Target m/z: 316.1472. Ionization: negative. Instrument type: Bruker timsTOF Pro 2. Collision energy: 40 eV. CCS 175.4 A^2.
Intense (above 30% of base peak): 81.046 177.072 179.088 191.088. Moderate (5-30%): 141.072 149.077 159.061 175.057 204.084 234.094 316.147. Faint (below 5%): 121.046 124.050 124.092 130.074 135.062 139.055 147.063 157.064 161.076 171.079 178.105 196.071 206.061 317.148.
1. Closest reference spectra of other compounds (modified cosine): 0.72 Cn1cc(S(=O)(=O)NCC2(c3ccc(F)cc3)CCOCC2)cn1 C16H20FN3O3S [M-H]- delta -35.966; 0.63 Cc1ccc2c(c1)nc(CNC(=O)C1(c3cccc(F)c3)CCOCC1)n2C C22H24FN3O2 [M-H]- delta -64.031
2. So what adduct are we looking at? [M-H]-
3. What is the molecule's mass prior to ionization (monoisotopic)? 317.1540
4. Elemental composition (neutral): C17H20FN3O2
5. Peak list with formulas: 179.088 C11H12FO-; 177.072 C11H10FO-; 81.046 C4H5N2-
6. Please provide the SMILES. Cn1nccc1C(=O)NCC1(c2ccc(F)cc2)CCOCC1
